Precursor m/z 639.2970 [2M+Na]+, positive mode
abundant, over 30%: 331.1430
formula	C16H21FN2O3
instrument	Bruker timsTOF Pro 2
collision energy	stepped 20/40/60 eV
ccs	254.5
